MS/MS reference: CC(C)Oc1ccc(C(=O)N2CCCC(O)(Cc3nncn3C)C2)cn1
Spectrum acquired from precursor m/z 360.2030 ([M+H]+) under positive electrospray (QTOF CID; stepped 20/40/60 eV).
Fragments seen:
DOMINANT: [96.081 [C6H10N+] 122.024 [C6H4NO2+] 179.129 [C9H15N4+] 197.140 [C9H17N4O+] 318.156 [C15H20N5O3+] 360.203 [C18H26N5O3+]]
INTERMEDIATE: [84.056 [C3H6N3+] 94.029 [C5H4NO+] 98.072 [C4H8N3+] 150.103 [C8H12N3+]]
CCS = 192.6
